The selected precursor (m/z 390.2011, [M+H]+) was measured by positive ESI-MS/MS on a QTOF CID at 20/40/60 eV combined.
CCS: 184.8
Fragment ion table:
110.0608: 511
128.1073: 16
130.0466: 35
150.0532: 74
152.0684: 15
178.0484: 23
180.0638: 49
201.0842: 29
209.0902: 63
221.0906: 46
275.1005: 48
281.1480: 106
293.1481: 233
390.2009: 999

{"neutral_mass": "389.1926", "precursor_ion": "C18H27F3N3O3+", "formula": "C18H26F3N3O3", "groups": "amide, tertiary amine, morpholine, pyrrolidine, trifluoromethyl", "smiles": "Cc1nc(CN2CC(C(=O)N3CCOCC3(C)C)C(C(F)(F)F)C2)oc1C"}
